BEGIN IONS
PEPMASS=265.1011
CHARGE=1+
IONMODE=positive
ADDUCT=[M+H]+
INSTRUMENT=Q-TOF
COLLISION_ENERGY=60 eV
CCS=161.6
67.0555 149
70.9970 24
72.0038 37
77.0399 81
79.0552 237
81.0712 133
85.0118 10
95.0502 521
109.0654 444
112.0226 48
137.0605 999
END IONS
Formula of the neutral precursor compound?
C13H16N2O2S
Canonical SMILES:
Cc1csc(CNC(=O)c2c(C)oc(C)c2C)n1
Compound:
2,4,5-trimethyl-N-[(4-methyl-1,3-thiazol-2-yl)methyl]furan-3-carboxamide
